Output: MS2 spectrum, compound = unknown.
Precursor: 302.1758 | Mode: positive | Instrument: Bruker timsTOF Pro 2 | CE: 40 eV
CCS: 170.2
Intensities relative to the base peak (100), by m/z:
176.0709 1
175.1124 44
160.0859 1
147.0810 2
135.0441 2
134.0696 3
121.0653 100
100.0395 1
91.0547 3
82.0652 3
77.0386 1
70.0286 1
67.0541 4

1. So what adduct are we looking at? [M+H]+
2. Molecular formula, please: C18H23NO3
3. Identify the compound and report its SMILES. COc1ccc(C2(C(=O)N3CCC34COC4)CCCC2)cc1
